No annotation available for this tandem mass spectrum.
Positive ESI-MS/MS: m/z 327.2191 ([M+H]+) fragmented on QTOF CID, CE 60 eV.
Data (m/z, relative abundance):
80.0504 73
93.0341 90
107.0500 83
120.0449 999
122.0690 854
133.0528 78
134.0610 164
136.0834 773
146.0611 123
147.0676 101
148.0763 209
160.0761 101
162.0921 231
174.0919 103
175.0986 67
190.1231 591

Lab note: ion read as [M+H]+, so M = 327.2191 - 1.0073 = 326.2118 Da.
Within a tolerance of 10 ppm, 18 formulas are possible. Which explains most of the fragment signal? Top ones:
C16H27FN4O2 +0.1 ppm, 59%
C17H31N2O2P -1.5 ppm, 58%
C19H26N4O +3.6 ppm, 65%
C19H26N4O accounts for the largest share of fragment intensity and is selected (+3.6 ppm, RDBE 9).
Which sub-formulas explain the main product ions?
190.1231 C12H16NO+, loss of C7H11N3
174.0919 C11H12NO+, loss of C8H15N3
162.0921 C10H12NO+, loss of C9H15N3
148.0763 C9H10NO+, loss of C10H17N3
146.0611 C9H8NO+, loss of C10H19N3
134.0610 C8H8NO+, loss of C11H19N3
120.0449 C7H6NO+, loss of C12H21N3
Best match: Cc1nnc(COc2ccccc2N2CCCC(C)C2)n1C1CC1 [C19H26N4O]
